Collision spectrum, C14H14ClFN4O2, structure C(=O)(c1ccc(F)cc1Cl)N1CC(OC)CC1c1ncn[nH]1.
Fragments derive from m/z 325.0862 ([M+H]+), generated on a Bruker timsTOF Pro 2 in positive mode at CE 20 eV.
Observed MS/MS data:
325.086: 100.0 | 293.061: 9.6 | 230.039: 44.3 | 198.013: 3.3 | 167.094: 3.4 |
156.986: 81.7 | 120.056: 10.4
